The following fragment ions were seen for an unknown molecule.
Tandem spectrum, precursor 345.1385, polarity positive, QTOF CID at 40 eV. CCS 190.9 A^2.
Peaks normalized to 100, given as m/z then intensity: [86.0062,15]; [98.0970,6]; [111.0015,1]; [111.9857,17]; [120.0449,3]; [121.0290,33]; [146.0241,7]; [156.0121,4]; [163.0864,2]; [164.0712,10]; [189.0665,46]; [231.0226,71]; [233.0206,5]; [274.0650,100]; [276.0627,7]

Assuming [M+H]+, what neutral mass results? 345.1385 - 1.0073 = 344.1312 Da.
Mass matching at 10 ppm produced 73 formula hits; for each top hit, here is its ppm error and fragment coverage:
C10H20N10S2 -0.5 ppm, 95%
C17H20N4O2S +1.5 ppm, 96%
C12H21ClN8S +4.0 ppm, 96%
C14H18F2N4O4 +4.7 ppm, 95%
Fragment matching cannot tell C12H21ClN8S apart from C17H20N4O2S; the correct formula is C17H20N4O2S (+1.5 ppm, RDBE 10).
Fragment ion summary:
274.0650 C13H12N3O2S+, loss of pyrrolidine (C4H9N)
231.0226 C11H7N2O2S+, loss of C6H14N2
189.0665 C10H9N2O2+, loss of C7H12N2S
146.0241 C8H4NO2+, loss of C9H17N3S
111.9857 C4H2NOS+, loss of C13H19N3O
98.0970 C6H12N+, loss of C11H9N3O2S
86.0062 C3H4NS+, loss of C14H17N3O2
The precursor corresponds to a C17H20N4O2S species with structure O=C(NCCN1CCCC1)c1ccc(NC(=O)c2cscn2)cc1.
